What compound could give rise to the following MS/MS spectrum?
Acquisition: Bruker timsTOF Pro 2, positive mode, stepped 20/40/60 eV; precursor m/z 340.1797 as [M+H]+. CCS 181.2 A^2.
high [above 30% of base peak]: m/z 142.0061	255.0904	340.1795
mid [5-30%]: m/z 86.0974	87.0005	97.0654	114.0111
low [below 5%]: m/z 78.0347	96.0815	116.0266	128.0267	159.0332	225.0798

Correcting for [M+H]+, the parent compound comes out at 340.1797 - 1.0073 = 339.1724 Da.
Formula: C17H26ClN3O2, +3.2 ppm, RDBE 6 (one of 32 candidates at 10 ppm).
My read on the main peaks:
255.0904 C12H16ClN2O2+, loss of piperidine (C5H11N)
225.0798 C11H14ClN2O+, loss of C6H13NO
142.0061 C6H5ClNO+, loss of C11H22N2O
114.0111 C5H5ClN+, loss of C12H22N2O2
97.0654 C6H9O+, loss of C11H18ClN3O
86.0974 C5H12N+, loss of C12H15ClN2O2
78.0347 C5H4N+, loss of C12H23ClN2O2
Substructure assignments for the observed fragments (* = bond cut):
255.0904 *C1(CNC(=O)c2cc(Cl)cn2C)CCOCC1
142.0061 *C(=O)c1cc(Cl)cn1C
114.0111 *c1cc(Cl)cn1C
97.0654 *CC1(*)CCOCC1
Everything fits Cn1cc(Cl)cc1C(=O)NCC1(N2CCCCC2)CCOCC1, a C17H26ClN3O2 molecule.
